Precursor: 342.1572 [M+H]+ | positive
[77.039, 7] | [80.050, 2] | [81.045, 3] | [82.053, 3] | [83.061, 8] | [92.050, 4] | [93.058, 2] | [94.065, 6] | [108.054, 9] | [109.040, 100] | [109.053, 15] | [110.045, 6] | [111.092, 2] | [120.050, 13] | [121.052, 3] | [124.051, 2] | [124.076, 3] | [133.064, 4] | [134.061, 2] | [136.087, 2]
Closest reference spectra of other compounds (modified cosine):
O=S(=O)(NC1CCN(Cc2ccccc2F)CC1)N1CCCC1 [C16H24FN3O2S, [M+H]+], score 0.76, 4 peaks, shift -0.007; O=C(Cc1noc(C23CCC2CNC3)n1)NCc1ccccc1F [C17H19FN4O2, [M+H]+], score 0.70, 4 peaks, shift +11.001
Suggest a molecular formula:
C17H19N5O3
For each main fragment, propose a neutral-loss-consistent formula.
94.065 C6H8N+, 92.050 C6H6N+, 83.061 C4H7N2+, 82.053 C4H6N2+, 77.039 C6H5+
Structurally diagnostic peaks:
77.039 = phenyl
Give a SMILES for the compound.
CCn1nc(C)cc1-c1nc(CC(=O)Nc2ccccc2OC)no1
Instrument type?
Bruker timsTOF Pro 2
Collision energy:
60 eV
Collision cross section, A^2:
192.6
